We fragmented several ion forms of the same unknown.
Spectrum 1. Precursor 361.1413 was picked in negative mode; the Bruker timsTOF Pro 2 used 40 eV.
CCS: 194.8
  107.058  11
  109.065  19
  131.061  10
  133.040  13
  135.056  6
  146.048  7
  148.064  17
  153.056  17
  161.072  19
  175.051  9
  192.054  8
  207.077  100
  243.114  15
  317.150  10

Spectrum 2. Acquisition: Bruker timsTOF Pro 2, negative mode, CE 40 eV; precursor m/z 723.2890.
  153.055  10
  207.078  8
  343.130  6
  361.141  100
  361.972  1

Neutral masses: 362.1486 from 361.1413 as [M-H]-; 362.1481 from 723.2890 as [2M-H]-.
Give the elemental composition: C18H22N2O6
Label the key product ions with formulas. from the [2M-H]- precursor, 361.141 C18H21N2O6-; 343.130 C18H19N2O5-; 207.078 C10H11N2O3-; 153.055 C8H9O3-
Resolved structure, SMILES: COc1cc(NC(=O)CC2(C(=O)O)CCCC2)ccc1N1CCOC1=O
Name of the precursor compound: 1-({[3-methoxy-4-(2-oxo-1,3-oxazolidin-3-yl)phenyl]carbamoyl}methyl)cyclopentane-1-carboxylic acid
